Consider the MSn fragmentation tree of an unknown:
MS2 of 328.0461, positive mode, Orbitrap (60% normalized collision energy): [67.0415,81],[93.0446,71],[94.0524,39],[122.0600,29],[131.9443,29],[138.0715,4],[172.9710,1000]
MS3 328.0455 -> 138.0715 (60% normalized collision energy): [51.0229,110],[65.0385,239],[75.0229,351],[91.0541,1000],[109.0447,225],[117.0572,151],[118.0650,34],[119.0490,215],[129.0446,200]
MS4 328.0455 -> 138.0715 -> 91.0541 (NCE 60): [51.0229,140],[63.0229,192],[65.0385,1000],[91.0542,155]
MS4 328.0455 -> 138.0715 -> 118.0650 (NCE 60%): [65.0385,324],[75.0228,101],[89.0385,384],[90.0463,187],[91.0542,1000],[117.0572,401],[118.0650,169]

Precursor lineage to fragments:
C13H16BrFN3O+ -(C5H7BrN2O)-> C8H9FN+ -(CH2FN)-> C7H7+
C13H16BrFN3O+ -(C5H7BrN2O)-> C8H9FN+ -(FH)-> C8H8N+
ADDUCT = [M+H]+
FORMULA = C13H15BrFN3O
SMILES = Cn1ncc(Br)c1CNCC(O)c1ccccc1F
